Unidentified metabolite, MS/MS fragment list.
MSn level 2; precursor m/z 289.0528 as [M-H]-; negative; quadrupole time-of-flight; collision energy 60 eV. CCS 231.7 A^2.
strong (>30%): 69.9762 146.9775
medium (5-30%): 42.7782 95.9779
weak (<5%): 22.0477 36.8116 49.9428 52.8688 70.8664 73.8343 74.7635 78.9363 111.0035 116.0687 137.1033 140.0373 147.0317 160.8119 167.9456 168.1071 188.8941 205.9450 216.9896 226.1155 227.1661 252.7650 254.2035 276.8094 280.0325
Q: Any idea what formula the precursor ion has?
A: C10H14ClN4O2S-
Q: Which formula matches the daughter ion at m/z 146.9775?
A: C4H4ClN2S-
Q: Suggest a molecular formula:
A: C10H15ClN4O2S
Q: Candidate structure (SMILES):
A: Cc1nsc(NC(=O)NCC(C)(C)C(N)=O)c1Cl
Q: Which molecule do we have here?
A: 3-{[(4-chloro-3-methyl-1,2-thiazol-5-yl)carbamoyl]amino}-2,2-dimethylpropanamide
